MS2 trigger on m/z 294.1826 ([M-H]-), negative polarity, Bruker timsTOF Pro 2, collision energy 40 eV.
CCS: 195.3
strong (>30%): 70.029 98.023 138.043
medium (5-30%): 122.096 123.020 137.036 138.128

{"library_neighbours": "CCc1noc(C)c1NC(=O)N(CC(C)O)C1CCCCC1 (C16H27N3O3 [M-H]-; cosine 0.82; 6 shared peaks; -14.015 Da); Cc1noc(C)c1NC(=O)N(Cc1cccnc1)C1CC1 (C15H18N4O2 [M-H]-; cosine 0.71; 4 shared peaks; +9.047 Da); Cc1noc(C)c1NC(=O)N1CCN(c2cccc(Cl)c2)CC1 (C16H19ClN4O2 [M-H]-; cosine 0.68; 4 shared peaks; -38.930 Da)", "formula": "C15H25N3O3", "fragments": "138.128 C9H16N-; 138.043 C6H6N2O2-; 137.036 C6H5N2O2-; 123.020 C5H3N2O2-; 70.029 C3H4NO-", "rdbe": "5", "smiles": "C1CCCC(N(CC(C)O)C(=O)Nc2c(C)noc2C)C1"}
